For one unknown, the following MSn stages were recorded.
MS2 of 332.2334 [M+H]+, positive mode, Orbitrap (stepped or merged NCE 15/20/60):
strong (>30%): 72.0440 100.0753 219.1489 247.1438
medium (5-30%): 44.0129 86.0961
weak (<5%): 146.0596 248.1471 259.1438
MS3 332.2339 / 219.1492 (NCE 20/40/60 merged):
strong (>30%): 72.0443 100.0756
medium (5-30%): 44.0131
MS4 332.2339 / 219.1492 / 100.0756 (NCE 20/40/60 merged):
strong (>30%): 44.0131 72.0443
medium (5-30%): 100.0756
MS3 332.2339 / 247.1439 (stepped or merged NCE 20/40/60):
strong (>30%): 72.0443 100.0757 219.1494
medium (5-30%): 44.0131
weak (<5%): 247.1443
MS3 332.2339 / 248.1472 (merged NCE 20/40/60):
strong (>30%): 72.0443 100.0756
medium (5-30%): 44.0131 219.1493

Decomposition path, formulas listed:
C19H30N3O2+, minus C6H11NO gives C13H19N2O+, minus C8H9N gives C5H10NO+
C19H30N3O2+, minus C5H11N gives C14H19N2O2+
1. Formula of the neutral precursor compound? C19H29N3O2
2. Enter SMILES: CCN(CC)C(=O)NC(Cc1ccccc1)C(=O)N1CCCCC1
